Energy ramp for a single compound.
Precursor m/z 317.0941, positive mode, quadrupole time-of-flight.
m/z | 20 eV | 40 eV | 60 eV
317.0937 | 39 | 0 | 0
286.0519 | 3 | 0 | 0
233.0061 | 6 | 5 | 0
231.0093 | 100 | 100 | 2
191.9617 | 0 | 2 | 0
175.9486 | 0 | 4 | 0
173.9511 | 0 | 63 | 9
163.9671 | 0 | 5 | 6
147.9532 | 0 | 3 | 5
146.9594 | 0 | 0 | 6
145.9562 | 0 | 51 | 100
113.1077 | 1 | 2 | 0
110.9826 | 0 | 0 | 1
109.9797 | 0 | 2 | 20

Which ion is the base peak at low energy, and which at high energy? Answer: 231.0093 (C9H9Cl2N2O+) and 145.9562 (C5H2Cl2N+), respectively.
ADDUCT: [M+H]+
FRAGMENTS: 231.0093 C9H9Cl2N2O+, 173.9511 C6H2Cl2NO+, 145.9562 C5H2Cl2N+, 109.9797 C5HClN+
FORMULA: C13H18Cl2N4O
SMILES: CN(CCN1CCNCC1)C(=O)c1ncc(Cl)cc1Cl
